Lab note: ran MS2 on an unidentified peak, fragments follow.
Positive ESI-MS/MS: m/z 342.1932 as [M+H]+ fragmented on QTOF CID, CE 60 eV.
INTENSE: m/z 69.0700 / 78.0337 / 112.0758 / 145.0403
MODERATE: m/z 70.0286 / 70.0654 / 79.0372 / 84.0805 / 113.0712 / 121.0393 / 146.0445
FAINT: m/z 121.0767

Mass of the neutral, [M+H]+ basis: 342.1932 - 1.0073 = 341.1859 Da
A 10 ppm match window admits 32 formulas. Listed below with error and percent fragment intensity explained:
C15H24FN5O3 -1.2 ppm, 98%
C18H23N5O2 +2.2 ppm, 100%
C13H24ClN9 +4.7 ppm, 96%
C13H21F2N9 -8.4 ppm, 86%
C16H22F3N5 +9.4 ppm, 86%
Candidate C18H23N5O2 preferred (+2.2 ppm, RDBE 10); candidates such as C15H24FN5O3 achieve the same coverage only with more heteroatom kinds.
The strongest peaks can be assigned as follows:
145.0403 C8H5N2O+, loss of C10H19N3O
113.0712 C5H9N2O+, loss of C13H15N3O
112.0758 C6H10NO+, loss of C12H14N4O
84.0805 C5H10N+, loss of C13H14N4O2; tetrahydropyridinium (piperidine type)
78.0337 C5H4N+, loss of C13H20N4O2
70.0654 C4H8N+, loss of C14H16N4O2
69.0700 C5H9+, loss of C13H15N5O2
With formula C18H23N5O2, the structure that explains the spectrum is O=C(N1CCCCC1)N1CCN(c2cc(=O)n3ccccc3n2)CC1.
